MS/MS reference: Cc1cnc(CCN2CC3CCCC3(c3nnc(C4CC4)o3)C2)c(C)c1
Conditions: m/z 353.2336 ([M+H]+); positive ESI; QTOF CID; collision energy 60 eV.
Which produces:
Abundant [>30%]: [122.097 [C8H12N+]]
Less abundant [5-30%]: [77.039 [C6H5+] 79.055 [C6H7+] 91.055 [C7H7+] 93.070 [C7H9+] 94.065 [C6H8N+] 95.086 [C7H11+] 134.097 [C9H12N+] 165.103 [C9H13N2O+] 189.103 [C11H13N2O+] 232.145 [C13H18N3O+]]
CCS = 187.7
